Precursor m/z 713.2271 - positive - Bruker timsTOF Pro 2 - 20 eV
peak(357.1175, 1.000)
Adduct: [2M+H]+
Formula: C15H15F3N4O3
